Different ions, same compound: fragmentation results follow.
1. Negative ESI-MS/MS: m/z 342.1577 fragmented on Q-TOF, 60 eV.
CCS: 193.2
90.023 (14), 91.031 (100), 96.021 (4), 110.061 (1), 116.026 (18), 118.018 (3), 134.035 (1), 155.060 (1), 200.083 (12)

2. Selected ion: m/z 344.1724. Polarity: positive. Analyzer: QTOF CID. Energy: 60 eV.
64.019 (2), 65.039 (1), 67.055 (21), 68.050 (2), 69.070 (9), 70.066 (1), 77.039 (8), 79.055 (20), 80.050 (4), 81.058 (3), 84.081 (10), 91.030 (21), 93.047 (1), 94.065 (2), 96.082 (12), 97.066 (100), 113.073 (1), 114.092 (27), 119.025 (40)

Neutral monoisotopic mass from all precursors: 343.1650 from 342.1577 as [M-H]-; 343.1651 from 344.1724 as [M+H]+.
{"formula": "C17H21N5O3", "fragments": "from the [M-H]- precursor, 200.083 C11H10N3O-; 116.026 C6H2N3-; 91.031 C5H3N2-; 90.023 C5H2N2-", "smiles": "C(C)(C)c1noc(C(NC(=O)c2cc(C#N)c[nH]2)C2CCOCC2)n1"}
